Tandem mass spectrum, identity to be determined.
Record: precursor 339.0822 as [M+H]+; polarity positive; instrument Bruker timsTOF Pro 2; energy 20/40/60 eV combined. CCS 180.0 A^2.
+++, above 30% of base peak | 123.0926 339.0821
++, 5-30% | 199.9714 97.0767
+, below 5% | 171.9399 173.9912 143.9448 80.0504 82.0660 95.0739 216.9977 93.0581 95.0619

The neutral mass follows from [M+H]+ as 339.0822 - 1.0073 = 338.0749 Da.
Allowing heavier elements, C14H19BrN4O fits at +2.1 ppm (RDBE 7).
Sub-formulas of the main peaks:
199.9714 C7H7BrNO+, loss of C7H13N3
173.9912 C6H9BrN+, loss of C8H11N3O
171.9399 C5H3BrNO+, loss of C9H17N3
123.0926 C7H11N2+, loss of C7H9BrN2O
97.0767 C5H9N2+, loss of C9H11BrN2O
Portions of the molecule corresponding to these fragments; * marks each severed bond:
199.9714 *C(=O)c1cc(Br)cn1CC
173.9912 *c1cc(Br)cn1CC
171.9399 *C(=O)c1cc(Br)cn1*
123.0926 *C(C)c1cnn(C)c1C
Output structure CCn1cc(Br)cc1C(=O)NC(C)c1cnn(C)c1C, formula C14H19BrN4O.
Similar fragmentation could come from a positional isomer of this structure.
